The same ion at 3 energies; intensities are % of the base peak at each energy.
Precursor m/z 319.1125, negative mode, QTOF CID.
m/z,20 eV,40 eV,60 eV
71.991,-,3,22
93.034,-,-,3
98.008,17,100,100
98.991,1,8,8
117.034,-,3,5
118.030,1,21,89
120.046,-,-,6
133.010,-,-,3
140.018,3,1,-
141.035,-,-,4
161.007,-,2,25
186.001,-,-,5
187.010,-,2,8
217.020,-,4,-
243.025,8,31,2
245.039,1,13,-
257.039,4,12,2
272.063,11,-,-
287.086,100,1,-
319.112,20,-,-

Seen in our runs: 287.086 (C15H15N2O2S-) tops the low-energy scan, 98.008 (C4H4NS-) tops the high-energy scan.
What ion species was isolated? [M-H]-. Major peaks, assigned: 287.086 C15H15N2O2S-, 272.063 C14H12N2O2S-, 257.039 C13H9N2O2S-, 245.039 C12H9N2O2S-, 243.025 C12H7N2O2S-, 98.008 C4H4NS-. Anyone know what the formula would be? C16H20N2O3S. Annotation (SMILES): CCOc1ccc(C(COC)NC(=O)c2csnc2C)cc1.
